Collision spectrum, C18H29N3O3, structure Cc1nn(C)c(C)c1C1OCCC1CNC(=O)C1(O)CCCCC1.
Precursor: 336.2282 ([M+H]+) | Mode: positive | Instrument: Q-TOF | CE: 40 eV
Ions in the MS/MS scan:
(81.0706,67)
(82.0658,132)
(83.0499,1000)
(99.0814,98)
(100.0764,204)
(111.0923,210)
(123.0923,140)
(151.1234,267)
(163.1236,73)
(165.1391,339)
(181.1341,910)
(193.1340,389)
